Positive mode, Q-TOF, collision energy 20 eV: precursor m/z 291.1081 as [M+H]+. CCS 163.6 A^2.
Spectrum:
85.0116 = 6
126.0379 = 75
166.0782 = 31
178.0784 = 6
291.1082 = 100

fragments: 178.0784 C9H9FN3+; 166.0782 C8H9FN3+; 126.0379 C6H8NS+
formula: C14H15FN4S
groups: aniline nitrogen; benzene ring; imidazole; thiazole; aryl fluoride
smiles: Cc1nc(CNc2nc3cccc(F)c3n2C)c(C)s1
name: N-[(2,5-dimethyl-1,3-thiazol-4-yl)methyl]-7-fluoro-1-methyl-1H-1,3-benzodiazol-2-amine
